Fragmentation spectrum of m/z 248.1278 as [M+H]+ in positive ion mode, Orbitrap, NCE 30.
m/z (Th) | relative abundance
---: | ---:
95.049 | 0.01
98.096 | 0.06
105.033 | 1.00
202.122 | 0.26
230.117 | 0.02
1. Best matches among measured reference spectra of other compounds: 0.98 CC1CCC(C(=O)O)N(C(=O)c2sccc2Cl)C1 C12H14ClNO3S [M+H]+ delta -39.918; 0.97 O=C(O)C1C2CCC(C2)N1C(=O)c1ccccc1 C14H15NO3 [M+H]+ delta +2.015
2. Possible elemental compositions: C14H17NO3 (-1.3 ppm), C7H17N7OS (-4.1 ppm), C7H14FN7O2 (+4.9 ppm); 7 CHNOPSFCl formulas within 5 ppm
3. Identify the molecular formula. C14H17NO3
4. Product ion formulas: 202.122 C13H16NO+, 105.033 C7H5O+, 98.096 C6H12N+
5. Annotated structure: CC1(C(=O)O)CCCN(C(=O)c2ccccc2)C1
